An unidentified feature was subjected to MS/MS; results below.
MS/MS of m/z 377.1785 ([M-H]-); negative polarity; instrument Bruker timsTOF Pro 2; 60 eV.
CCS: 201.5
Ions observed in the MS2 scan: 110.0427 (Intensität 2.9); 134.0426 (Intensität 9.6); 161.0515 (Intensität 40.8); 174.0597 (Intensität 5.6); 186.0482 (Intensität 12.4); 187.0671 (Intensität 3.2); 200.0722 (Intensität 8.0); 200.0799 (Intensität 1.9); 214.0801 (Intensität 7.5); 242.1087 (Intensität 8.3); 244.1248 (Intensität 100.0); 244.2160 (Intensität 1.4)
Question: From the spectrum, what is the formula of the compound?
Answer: C22H23FN4O
Question: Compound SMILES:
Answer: Cc1ccc(CC(=O)N2CCCCC2c2ncc(-c3cccc(F)c3)[nH]2)cn1
